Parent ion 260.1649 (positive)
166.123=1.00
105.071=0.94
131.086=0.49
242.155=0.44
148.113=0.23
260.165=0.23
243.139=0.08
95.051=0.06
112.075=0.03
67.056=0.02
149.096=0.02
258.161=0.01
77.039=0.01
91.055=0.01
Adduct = [M+H]+
Neutral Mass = 259.1572
Candidate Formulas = C16H21NO2 (+1.5 ppm), C13H22FNO3 (-2.9 ppm), C11H21F4NO (+6.5 ppm); 7 CHNOPSFCl formulas within 10 ppm
Formula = C16H21NO2
Precursor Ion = C16H22NO2+
Neutral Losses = H3N (ammonia) to 243.139, H2O (water) to 242.155
Smiles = c1(C)ccc(CC(CO)NC(=O)C2CC=CC2)cc1
Instrument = Bruker timsTOF Pro 2
Collision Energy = 20 eV
Ccs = 159.9
